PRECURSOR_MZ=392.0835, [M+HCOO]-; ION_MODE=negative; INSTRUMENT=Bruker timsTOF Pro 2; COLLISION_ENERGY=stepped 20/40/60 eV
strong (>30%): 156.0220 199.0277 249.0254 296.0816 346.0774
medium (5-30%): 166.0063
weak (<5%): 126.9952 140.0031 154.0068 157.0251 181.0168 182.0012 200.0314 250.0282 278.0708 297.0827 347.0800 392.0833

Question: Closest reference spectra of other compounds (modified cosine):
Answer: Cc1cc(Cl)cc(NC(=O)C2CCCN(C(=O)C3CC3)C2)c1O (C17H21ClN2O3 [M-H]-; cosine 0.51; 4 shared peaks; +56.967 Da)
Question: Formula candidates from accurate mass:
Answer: C14H16ClF2N3O3 (+1.4 ppm), C13H16F2N3O4P (+1.9 ppm), C14H13N5O6 (-3.7 ppm), C16H23Cl2NOS (-7.0 ppm), C9H21N3O7S2 (+9.2 ppm); 84 CHNOPSFCl formulas within 10 ppm
Question: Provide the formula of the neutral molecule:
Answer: C14H16ClF2N3O3
Question: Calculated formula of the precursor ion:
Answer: C15H17ClF2N3O5-
Question: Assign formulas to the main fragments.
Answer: 249.0254 C9H8ClF2N2O2-, 199.0277 C8H8ClN2O2-, 156.0220 C7H7ClNO-
Question: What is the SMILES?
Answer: CN1CC(NC(=O)NCc2cc(Cl)ccc2OC(F)F)CC1=O
Question: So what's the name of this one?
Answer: 1-{[5-chloro-2-(difluoromethoxy)phenyl]methyl}-3-[(3S)-1-methyl-5-oxopyrrolidin-3-yl]urea
